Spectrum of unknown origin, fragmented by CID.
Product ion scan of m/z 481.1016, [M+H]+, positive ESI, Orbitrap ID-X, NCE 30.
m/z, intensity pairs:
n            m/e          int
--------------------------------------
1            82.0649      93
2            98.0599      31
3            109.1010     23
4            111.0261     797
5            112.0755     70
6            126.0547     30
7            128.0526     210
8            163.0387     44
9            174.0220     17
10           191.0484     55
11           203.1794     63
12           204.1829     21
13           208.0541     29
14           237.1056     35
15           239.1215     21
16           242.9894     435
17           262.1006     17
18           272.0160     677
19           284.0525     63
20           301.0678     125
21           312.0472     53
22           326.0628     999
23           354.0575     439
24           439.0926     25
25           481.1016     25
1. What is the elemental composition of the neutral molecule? C20H24N4O4S3
2. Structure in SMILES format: Cc1nc(-c2cc(S(=O)(=O)N3CCC(C(=O)NCCc4cccs4)CC3)c(C)s2)no1
